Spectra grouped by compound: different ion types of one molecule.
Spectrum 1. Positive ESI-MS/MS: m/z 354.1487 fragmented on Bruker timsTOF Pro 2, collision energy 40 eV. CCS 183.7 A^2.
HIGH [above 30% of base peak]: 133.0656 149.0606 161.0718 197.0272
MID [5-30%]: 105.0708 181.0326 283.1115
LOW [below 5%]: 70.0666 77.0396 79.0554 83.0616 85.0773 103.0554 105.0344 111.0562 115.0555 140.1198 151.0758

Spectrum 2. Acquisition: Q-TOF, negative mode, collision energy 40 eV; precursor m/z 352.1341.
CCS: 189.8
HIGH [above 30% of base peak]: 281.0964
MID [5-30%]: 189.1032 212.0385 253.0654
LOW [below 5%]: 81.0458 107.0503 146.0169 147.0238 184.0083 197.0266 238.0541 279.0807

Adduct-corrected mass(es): 353.1414 from 354.1487 as [M+H]+, 353.1414 from 352.1341 as [M-H]-.
Question: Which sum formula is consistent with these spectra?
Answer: C16H23N3O4S
Question: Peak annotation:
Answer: from the [M+H]+ precursor, 283.1115 C13H19N2O3S+; 197.0272 C9H9O3S+; 181.0326 C9H9O2S+; 133.0656 C9H9O+; 105.0708 C8H9+
Question: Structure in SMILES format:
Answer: CCNC(=O)N1CCC(NS(=O)(=O)c2ccc3c(c2)CCCO3)C1
